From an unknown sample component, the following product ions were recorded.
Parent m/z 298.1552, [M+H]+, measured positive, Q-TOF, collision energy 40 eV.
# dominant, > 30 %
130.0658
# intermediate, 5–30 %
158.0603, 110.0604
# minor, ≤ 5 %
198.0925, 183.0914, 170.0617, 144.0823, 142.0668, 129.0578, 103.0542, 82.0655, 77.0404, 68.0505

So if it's [M+H]+, the molecule itself is 298.1552 - 1.0073 = 297.1479 Da.
23 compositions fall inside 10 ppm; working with C17H19N3O2 (+0.7 ppm; RDBE 10).
Interpreting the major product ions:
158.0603 C10H8NO+, loss of C7H12N2O
130.0658 C9H8N+, loss of C8H12N2O2; indolylmethyl (quinolinium)
110.0604 C6H8NO+, loss of C11H12N2O
68.0505 C4H6N+, loss of C13H14N2O2
Likely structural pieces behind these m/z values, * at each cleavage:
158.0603 *C(=O)Cc1c[nH]c2ccccc12
130.0658 *Cc1c[nH]c2ccccc12
110.0604 *Cc1c(C)noc1C
Annotation: c12ccccc1c(CC(=O)N(C)Cc1c(C)noc1C)c[nH]2, C17H19N3O2
